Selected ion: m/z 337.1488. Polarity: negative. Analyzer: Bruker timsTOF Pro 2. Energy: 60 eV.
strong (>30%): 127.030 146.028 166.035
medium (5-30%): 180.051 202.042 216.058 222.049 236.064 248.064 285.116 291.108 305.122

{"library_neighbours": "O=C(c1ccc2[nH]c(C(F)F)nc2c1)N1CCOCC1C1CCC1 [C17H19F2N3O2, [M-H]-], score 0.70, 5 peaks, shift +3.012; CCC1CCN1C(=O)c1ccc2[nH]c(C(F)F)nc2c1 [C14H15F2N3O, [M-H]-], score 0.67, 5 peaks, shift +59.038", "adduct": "[M-H]-", "formula": "C16H20F2N4O2", "smiles": "CC1CN(CCO)CCN1C(=O)c1ccc2[nH]c(C(F)F)nc2c1"}
